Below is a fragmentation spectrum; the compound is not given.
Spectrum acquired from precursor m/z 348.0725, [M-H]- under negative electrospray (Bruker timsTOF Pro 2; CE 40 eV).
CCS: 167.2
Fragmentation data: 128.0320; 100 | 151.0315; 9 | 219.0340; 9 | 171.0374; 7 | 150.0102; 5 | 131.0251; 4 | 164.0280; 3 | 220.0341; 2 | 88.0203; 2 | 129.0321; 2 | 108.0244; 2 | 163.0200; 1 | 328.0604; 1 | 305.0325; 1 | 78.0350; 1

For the [M-H]- case the neutral comes to 348.0725 + 1.0073 = 349.0798 Da.
Accurate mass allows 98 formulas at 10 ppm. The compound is C17H14ClF2N3O (+1.2 ppm, 11 rings plus double bonds).
The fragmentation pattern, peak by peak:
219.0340 C11H8ClN2O-, loss of C6H5F2N
171.0374 C7H5F2N2O-, loss of C10H8ClN
151.0315 C7H4FN2O-, loss of C10H9ClFN
131.0251 C7H3N2O-, loss of C10H10ClF2N
128.0320 C6H4F2N-, loss of C11H9ClN2O
Which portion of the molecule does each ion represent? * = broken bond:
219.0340 *C(=O)NCCc1c[nH]c2c(Cl)cccc12
171.0374 *NC(=O)C(F)(F)c1cccnc1
128.0320 *C(F)(F)c1cccnc1
Here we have N-[2-(7-chloro-1H-indol-3-yl)ethyl]-2,2-difluoro-2-(pyridin-3-yl)acetamide, C17H14ClF2N3O, whose SMILES is O=C(NCCc1c[nH]c2c(Cl)cccc12)C(F)(F)c1cccnc1.
